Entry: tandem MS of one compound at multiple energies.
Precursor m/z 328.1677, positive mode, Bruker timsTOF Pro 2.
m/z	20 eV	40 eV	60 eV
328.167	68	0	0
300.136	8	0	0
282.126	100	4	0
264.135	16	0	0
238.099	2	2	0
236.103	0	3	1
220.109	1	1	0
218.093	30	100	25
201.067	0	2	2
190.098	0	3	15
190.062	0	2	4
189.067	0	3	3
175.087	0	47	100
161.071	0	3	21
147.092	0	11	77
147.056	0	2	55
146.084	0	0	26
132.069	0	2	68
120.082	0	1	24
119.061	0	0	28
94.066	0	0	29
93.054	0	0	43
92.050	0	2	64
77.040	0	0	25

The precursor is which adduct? [M+H]+. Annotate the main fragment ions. 282.126 C13H17FN3O3+; 264.135 C13H18N3O3+; 161.071 C9H9N2O+; 146.084 C9H10N2+; 120.082 C5H11FNO+; 119.061 C7H7N2+; 94.066 C3H9FNO+; 92.050 C3H7FNO+. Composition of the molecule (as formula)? C15H22FN3O4. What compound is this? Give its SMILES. CCOC(=O)c1[nH]c(C2CCN(C(=O)OCCF)CC2)nc1C. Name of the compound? 2-fluoroethyl 4-[5-(ethoxycarbonyl)-4-methyl-1H-imidazol-2-yl]piperidine-1-carboxylate.
